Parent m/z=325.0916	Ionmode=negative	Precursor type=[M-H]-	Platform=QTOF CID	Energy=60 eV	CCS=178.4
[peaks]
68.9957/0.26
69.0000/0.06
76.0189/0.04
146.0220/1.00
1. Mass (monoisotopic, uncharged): 326.0991
2. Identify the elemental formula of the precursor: C14H12F3N4O2-
3. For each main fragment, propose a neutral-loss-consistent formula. 146.0220 C6H3F3N-; 76.0189 C5H2N-; 68.9957 CF3-
4. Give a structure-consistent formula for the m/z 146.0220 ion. C6H3F3N-
5. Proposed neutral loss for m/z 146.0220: C8H9N3O2
6. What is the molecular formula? C14H13F3N4O2
7. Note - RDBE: 9
8. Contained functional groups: amide, pyridine, pyrazole, trifluoromethyl
9. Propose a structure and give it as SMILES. O=C(NCc1cc2n(n1)CCCO2)c1ccc(C(F)(F)F)nc1
